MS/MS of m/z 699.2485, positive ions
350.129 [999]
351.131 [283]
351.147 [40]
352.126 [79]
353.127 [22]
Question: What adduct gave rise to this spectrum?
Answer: [2M+H]+
Question: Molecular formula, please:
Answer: C15H19N5O3S
Question: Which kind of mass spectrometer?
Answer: Bruker timsTOF Pro 2
Question: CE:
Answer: 20 eV
Question: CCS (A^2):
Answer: 246.1
